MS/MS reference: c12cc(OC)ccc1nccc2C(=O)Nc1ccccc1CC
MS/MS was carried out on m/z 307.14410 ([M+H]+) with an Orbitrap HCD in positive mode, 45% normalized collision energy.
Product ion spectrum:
120.08069:9
148.03933:12
158.06003:14
159.06784:100
160.07570:18
161.04709:7
176.07068:26
186.05492:12
273.10246:6
279.14912:10
289.13375:42
307.14431:54
